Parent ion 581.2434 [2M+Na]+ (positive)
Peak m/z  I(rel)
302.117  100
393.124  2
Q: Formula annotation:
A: C15H18FNO3
Q: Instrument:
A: Bruker timsTOF Pro 2
Q: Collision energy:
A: stepped 20/40/60 eV
Q: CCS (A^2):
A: 235.6
